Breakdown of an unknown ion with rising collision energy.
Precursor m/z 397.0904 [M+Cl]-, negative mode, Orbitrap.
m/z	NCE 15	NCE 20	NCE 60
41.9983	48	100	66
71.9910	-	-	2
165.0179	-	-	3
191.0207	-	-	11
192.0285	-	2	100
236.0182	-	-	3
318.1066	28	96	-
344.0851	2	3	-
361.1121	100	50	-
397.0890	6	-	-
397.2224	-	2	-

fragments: 318.1066 C16H17FN3OS-, 192.0285 C10H7FNS-, 191.0207 C10H6FNS-, 41.9983 CNO-
formula: C17H19FN4O2S
class: Thiophene carboxylic acids and derivatives
smiles: NC(=O)Nc1cc(-c2cccc(F)c2)sc1C(=O)NC1CCCNC1
